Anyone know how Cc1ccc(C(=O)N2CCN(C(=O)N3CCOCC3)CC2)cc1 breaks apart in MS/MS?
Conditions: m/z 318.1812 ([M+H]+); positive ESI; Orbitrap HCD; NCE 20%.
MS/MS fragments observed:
114.0546,12 | 119.0488,100 | 249.1235,7 | 318.1810,19
